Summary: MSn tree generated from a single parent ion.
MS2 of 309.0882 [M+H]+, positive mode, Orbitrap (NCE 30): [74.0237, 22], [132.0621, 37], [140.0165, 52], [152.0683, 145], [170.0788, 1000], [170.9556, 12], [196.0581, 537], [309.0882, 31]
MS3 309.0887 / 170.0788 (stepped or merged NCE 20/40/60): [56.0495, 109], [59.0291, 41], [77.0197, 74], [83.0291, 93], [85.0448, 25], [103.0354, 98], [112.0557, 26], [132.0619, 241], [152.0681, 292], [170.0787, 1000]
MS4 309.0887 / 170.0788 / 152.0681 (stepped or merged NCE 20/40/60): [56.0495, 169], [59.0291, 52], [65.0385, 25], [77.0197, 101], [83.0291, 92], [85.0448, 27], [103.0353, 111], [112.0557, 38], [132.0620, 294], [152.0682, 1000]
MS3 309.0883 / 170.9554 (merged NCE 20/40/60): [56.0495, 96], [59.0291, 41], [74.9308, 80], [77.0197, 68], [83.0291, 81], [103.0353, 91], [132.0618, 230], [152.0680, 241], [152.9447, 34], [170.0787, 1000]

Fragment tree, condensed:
C12H16F3N2O2S+, minus C6H5NOS gives C6H11F3NO+, minus H2O gives C6H9F3N+
What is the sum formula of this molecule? C12H15F3N2O2S. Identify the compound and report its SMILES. Cc1cscc1NC(=O)N1CCC(O)(C(F)(F)F)CC1.
